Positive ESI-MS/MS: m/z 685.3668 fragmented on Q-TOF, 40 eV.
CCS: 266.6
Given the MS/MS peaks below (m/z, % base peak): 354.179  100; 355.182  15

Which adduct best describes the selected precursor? [2M+Na]+. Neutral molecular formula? C18H25N3O3. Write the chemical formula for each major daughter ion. 354.179 C18H25N3NaO3+.
